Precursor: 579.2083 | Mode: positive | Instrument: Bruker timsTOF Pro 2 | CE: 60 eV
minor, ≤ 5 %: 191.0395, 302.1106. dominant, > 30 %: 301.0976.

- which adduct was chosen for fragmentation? [2M+Na]+
- Neutral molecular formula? C14H18N2O2S
- Can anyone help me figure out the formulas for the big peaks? 301.0976 C14H18N2NaO2S+
